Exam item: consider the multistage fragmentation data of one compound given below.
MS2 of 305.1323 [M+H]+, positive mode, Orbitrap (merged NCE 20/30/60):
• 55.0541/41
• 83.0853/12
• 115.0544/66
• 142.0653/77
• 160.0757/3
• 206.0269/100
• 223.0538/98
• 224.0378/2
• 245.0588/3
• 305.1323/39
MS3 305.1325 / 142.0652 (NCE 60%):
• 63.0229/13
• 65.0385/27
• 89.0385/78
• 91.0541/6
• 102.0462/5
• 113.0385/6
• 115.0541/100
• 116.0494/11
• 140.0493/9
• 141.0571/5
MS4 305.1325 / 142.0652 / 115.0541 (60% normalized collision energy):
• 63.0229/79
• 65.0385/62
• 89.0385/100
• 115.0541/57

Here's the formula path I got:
C16H21N2O2S+, minus C6H13NO2S gives C10H8N+, minus CHN gives C9H7+
{"formula": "C16H20N2O2S", "smiles": "Cc1ccc2cccc(S(=O)(=O)NC(C)C3CCC3)c2n1"}
